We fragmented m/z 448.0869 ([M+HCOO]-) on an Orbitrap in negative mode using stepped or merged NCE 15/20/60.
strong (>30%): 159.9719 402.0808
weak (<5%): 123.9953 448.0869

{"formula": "C17H23Cl2N3O2S", "smiles": "O=C(NCC1(N2CCOCC2)CCSCC1)Nc1ccc(Cl)c(Cl)c1"}
